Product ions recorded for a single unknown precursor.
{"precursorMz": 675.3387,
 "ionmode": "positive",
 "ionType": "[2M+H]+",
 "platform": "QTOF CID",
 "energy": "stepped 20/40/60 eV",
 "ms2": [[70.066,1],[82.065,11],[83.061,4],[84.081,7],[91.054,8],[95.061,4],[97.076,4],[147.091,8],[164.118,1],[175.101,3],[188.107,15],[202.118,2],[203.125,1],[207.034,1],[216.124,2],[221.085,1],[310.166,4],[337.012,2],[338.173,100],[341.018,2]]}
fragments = 338.173 C17H20N7O+; 188.107 C12H14NO+; 97.076 C5H9N2+; 95.061 C5H7N2+; 91.054 C7H7+; 84.081 C5H10N+; 82.065 C5H8N+
diagnostic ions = 91.054 = benzyl/tropylium
formula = C17H19N7O
rdbe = 12
groups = amide, aniline nitrogen, benzene ring, pyrrolidine
smiles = O=C(Cc1ccccc1)N1CCC(CNc2ccc3nnnn3n2)C1
